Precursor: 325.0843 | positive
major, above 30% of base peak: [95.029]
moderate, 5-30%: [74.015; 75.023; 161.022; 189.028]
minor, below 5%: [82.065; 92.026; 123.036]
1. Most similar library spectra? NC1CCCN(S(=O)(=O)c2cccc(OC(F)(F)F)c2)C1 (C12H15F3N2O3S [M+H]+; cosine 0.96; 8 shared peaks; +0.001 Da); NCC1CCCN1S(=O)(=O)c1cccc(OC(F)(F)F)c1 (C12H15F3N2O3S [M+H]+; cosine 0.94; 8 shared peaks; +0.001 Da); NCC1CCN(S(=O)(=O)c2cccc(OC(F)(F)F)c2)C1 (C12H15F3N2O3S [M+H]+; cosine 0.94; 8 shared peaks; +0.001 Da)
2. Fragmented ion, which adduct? [M+H]+
3. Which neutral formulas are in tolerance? C14H22ClFOS2 (-4.4 ppm), C14H13F5O3 (-4.5 ppm), C12H15F3N2O3S (+4.6 ppm), C10H12N8O3S (+5.3 ppm); 84 CHNOPSFCl formulas within 10 ppm
4. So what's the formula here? C12H15F3N2O3S
5. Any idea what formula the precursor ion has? C12H16F3N2O3S+
6. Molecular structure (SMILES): NC1CCCN(S(=O)(=O)c2ccc(OC(F)(F)F)cc2)C1
7. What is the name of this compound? 1-[4-(trifluoromethoxy)benzenesulfonyl]piperidin-3-amine
8. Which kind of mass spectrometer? Bruker timsTOF Pro 2
9. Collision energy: 60 eV
10. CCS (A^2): 172.3
